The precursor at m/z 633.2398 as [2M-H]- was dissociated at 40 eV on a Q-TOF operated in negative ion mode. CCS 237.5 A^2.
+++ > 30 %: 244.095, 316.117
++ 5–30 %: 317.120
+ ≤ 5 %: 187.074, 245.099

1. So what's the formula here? C15H18F3NO3
2. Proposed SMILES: CN(CCC(=O)O)C(=O)c1ccc(C(C)(C)C(F)(F)F)cc1
